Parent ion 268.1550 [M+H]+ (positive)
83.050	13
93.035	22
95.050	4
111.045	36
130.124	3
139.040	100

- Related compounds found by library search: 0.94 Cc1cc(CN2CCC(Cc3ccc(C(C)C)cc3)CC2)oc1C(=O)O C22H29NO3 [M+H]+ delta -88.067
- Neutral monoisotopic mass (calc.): 267.1471
- Which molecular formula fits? C14H21NO4
- Precursor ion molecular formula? C14H22NO4+
- What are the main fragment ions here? 139.040 C7H7O3+; 130.124 C7H16NO+; 111.045 C6H7O2+; 95.050 C6H7O+; 93.035 C6H5O+; 83.050 C5H7O+
- Functional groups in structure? carboxylic acid; tertiary amine; pyrrolidine; furan
- SMILES: CCOCC1CCN(Cc2cc(C)c(C(=O)O)o2)C1
- Title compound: 5-{[3-(ethoxymethyl)pyrrolidin-1-yl]methyl}-3-methylfuran-2-carboxylic acid
- Which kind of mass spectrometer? Bruker timsTOF Pro 2
- Energy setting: 40 eV
- Collision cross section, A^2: 167.1
